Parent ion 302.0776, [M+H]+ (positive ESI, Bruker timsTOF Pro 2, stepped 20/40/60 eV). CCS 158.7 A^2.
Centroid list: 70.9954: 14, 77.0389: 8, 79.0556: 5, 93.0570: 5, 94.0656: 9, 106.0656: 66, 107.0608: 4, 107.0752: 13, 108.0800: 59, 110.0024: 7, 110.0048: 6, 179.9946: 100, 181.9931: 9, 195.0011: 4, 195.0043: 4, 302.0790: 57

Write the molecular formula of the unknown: C15H15N3S2
SMILES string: Cc1ccc(CNCc2csc(-c3cccs3)n2)cn1
